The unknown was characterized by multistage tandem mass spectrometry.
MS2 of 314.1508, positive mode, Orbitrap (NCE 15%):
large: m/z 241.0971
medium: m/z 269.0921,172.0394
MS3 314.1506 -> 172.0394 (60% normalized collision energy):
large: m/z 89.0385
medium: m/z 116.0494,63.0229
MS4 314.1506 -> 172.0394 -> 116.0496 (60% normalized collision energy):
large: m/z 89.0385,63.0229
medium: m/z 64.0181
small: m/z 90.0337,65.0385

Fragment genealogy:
C17H20N3O3+ -(C7H14N2O)-> C10H6NO2+ -(C2O2)-> C8H6N+
- State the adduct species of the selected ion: [M+H]+
- What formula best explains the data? C17H19N3O3
- Tentative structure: CN(C)C(=O)C1CCCN1C(=O)c1ocnc1-c1ccccc1
